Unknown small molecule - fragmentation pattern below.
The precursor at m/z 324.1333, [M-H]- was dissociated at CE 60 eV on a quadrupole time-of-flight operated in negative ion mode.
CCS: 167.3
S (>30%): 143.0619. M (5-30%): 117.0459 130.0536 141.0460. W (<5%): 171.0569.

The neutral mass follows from [M-H]- as 324.1333 + 1.0073 = 325.1406 Da.
Filtering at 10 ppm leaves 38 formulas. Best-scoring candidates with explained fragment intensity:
C16H18F3N3O +1.2 ppm, 100%
C14H15N9O +1.9 ppm, 100%
C14H23N5S2 +3.3 ppm, 100%
Tie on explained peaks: C16H18F3N3O vs C14H15N9O. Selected C16H18F3N3O at +1.2 ppm, RDBE 8.
Product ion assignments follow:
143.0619 C9H7N2-, loss of C7H10F3NO
130.0536 C8H6N2-, loss of C8H11F3NO
117.0459 C7H5N2-, loss of C9H12F3NO
Assigned: 3-(1H-1,3-benzodiazol-2-yl)-1-[3-(trifluoromethyl)piperidin-1-yl]propan-1-one / C16H18F3N3O / O=C(CCc1nc2ccccc2[nH]1)N1CCCC(C(F)(F)F)C1
